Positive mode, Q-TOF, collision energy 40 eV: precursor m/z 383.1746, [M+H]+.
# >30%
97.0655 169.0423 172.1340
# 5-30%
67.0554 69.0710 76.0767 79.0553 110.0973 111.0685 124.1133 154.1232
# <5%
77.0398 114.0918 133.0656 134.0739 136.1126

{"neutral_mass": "382.1659", "precursor_ion": "C19H28ClN2O4+", "fragments": "172.1340 C9H18NO2+, 169.0423 C9H10ClO+, 154.1232 C9H16NO+, 124.1133 C8H14N+, 97.0655 C6H9O+", "diagnostic_ions": "77.0398 = phenyl", "formula": "C19H27ClN2O4", "rdbe": "7", "groups": "methoxy, urea, benzene ring, morpholine, aryl chloride", "smiles": "COc1ccc(CCNC(=O)N2CC(C)OC3(CCOCC3)C2)c(Cl)c1"}
